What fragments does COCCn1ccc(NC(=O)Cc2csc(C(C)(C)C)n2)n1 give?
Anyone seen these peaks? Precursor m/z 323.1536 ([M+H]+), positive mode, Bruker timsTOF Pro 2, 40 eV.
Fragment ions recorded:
70.996 (32), 84.056 (29), 98.006 (413), 110.072 (365), 112.022 (43), 142.098 (524), 154.069 (1000), 182.064 (248)
Collision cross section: 177.5
